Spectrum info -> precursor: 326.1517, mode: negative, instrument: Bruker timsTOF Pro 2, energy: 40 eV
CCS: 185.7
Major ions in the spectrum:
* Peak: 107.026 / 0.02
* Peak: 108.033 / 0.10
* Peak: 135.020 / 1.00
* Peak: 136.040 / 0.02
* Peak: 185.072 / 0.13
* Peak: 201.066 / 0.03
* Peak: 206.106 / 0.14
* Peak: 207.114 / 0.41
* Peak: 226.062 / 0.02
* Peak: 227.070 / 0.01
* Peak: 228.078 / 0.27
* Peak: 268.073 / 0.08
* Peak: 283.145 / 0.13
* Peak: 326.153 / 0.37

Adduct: [M-H]-
Precursor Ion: C18H20N3O3-
Neutral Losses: CHNO (isocyanic acid) to 283.145
Formula: C18H21N3O3
Rdbe: 10
Groups: amide, benzene ring, pyridine
Smiles: CC(C)(C)CC(=O)Nc1ccc(Oc2cccc(C(N)=O)c2)nc1
